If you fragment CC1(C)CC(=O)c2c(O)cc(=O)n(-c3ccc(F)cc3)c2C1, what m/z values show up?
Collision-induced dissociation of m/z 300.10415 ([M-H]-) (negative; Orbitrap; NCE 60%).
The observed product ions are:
214.10465,12 240.08274,14 284.07291,100
